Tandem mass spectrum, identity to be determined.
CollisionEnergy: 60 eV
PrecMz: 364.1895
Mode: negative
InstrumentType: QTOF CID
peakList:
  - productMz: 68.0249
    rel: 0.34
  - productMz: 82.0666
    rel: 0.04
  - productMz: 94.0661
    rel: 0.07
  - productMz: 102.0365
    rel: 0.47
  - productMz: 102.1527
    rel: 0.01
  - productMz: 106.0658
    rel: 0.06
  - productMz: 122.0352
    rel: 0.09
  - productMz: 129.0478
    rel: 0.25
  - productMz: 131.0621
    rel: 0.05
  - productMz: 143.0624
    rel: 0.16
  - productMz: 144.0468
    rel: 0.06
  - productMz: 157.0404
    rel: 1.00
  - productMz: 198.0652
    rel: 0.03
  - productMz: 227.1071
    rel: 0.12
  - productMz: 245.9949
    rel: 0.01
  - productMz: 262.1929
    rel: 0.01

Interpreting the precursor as [M-H]- gives M = 364.1895 + 1.0073, i.e. 365.1968 Da.
Mass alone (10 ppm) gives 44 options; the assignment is C19H23N7O, error +1.0 ppm, RDBE 12.
With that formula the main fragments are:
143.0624 C9H7N2-, loss of C10H15N5O
131.0621 C8H7N2-, loss of C11H15N5O
122.0352 C5H4N3O-, loss of C14H18N4
106.0658 C7H8N-, loss of C12H14N6O
94.0661 C6H8N-, loss of C13H14N6O
82.0666 C5H8N-, loss of C14H14N6O
68.0249 C2H2N3-, loss of C17H20N4O
Answer: C19H23N7O, Cc1nn(-c2ccccc2)cc1NC(=O)N1CCCC(Cn2ccnn2)C1
